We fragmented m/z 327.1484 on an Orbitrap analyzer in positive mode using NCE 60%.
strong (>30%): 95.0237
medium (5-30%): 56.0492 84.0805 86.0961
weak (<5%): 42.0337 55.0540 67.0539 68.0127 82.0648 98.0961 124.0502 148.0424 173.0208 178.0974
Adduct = [M+H]+
Formula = C14H22N4O3S
Smiles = N1(S(=O)(=O)C2CCN(C(=O)c3cn[nH]c3)CC2)CCCCC1
